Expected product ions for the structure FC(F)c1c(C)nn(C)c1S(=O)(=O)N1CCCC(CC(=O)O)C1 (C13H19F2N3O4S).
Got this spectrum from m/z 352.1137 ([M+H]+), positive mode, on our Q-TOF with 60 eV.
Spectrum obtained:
# S [above 30% of base peak]
68.049 / 80.050 / 82.065 / 86.040 / 90.015 / 97.076 / 105.039 / 123.056 / 127.067 / 131.042 / 147.073 / 191.030
